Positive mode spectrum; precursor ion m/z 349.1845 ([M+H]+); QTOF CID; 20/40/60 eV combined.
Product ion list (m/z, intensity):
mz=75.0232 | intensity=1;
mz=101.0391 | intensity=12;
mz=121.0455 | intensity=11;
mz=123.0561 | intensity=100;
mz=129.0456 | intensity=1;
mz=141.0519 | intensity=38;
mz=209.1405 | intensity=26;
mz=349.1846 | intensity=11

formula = C18H22F2N4O
groups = amide, tertiary amine, benzene ring, piperazine, pyrazole, aryl fluoride
smiles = Cc1c(C(=O)N2CCN(C(C)c3ccc(F)cc3F)CC2)cnn1C
name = 1-[1-(2,4-difluorophenyl)ethyl]-4-(1,5-dimethyl-1H-pyrazole-4-carbonyl)piperazine
